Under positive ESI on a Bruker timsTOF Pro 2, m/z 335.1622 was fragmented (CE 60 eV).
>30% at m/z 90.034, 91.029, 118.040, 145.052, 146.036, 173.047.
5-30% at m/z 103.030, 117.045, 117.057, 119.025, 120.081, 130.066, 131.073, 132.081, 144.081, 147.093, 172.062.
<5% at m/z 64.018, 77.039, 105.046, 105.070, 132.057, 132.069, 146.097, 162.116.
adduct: [M+H]+
formula: C18H18N6O
smiles: CN1CCN(C(=O)c2cccnc2-n2cncn2)Cc2ccccc21
